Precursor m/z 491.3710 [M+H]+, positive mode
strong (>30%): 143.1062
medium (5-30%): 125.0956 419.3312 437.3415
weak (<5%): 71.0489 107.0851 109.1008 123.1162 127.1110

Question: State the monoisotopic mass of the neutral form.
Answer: 490.3658
Question: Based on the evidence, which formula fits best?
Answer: C30H50O5
Question: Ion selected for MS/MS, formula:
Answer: C30H51O5+
Question: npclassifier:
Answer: Terpenoids; Triterpenoids; Cycloartane triterpenoids
Question: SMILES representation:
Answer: CC(C)(O)C1CCC(C)(C2C(O)CC3(C)C4CC(O)C5C(C)(C)C(O)CCC56CC46CCC23C)O1
Question: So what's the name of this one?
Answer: Cycloastragenol
Question: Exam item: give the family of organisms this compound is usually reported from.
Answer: Fabaceae
Question: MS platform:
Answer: Orbitrap ID-X
Question: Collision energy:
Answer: 20% (normalized)
